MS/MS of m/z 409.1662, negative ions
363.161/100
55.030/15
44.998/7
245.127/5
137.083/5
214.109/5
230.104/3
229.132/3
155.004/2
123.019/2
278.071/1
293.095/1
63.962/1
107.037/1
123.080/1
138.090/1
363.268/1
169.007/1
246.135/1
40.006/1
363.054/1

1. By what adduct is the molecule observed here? [M+HCOO]-
2. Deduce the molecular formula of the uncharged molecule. C16H24N6O2S
3. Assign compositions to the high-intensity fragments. 363.161 C16H23N6O2S-, 137.083 C6H9N4-
4. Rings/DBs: 8
5. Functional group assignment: sulfonamide; pyridine; pyrrolidine
6. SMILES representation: C1CCN(S(=O)(=O)c2ccc(NCc3nnc(C(C)C)n3C)nc2)C1
7. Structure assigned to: N-{[4-methyl-5-(propan-2-yl)-4H-1,2,4-triazol-3-yl]methyl}-5-(pyrrolidine-1-sulfonyl)pyridin-2-amine
8. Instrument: Orbitrap ID-X
9. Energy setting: NCE 15/20/60 merged
